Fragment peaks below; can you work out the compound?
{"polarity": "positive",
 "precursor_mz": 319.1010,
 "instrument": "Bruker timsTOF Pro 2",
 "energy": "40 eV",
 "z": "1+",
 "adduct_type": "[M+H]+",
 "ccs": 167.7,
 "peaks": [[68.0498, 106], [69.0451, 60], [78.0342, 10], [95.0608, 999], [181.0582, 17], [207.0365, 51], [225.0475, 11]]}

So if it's [M+H]+, the molecule itself is 319.1010 - 1.0073 = 318.0937 Da.
Accurate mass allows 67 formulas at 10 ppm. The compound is C15H12F2N4O2 (+2.8 ppm, 11 rings plus double bonds).
Product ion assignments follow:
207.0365 C10H5F2N2O+, loss of C5H8N2O
95.0608 C5H7N2+, loss of C10H6F2N2O2
69.0451 C3H5N2+, loss of C12H8F2N2O2
Proposed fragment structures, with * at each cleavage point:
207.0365 *C(=O)c1c[nH]nc1-c1c(F)cccc1F
95.0608 *CCc1cn[nH]c1
69.0451 *c1cn[nH]c1
Result: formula C15H12F2N4O2, SMILES O=C(OCCc1cn[nH]c1)c1c[nH]nc1-c1c(F)cccc1F
